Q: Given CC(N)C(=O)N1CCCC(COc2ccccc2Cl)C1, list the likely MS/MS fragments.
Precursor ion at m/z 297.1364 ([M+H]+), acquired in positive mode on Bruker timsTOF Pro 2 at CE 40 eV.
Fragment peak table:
69.0701 / 43 (C5H9+) | 70.0652 / 74 (C4H8N+) | 81.0704 / 51 (C6H9+) | 84.0811 / 186 (C5H10N+) | 96.0814 / 79 (C6H10N+) | 98.0969 / 999 (C6H12N+) | 109.0438 / 28 | 141.0100 / 68 (C7H6ClO+) | 224.0843 / 28 (C12H15ClNO+) | 226.0997 / 927 (C12H17ClNO+)
